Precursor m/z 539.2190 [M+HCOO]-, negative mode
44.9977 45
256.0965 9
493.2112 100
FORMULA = C31H30N2O4
FRAGMENTS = 493.2112 C31H29N2O4-
NEUTRAL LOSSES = CH2O2 (formic acid from the adduct) to 493.2112
SMILES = c1(C)ccc(C(NC(=O)Cc2ccc3oc(C(O)c4c(C)noc4C)cc3c2)c2ccccc2)c(C)c1
INSTRUMENT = Orbitrap ID-X
COLLISION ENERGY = NCE 20%
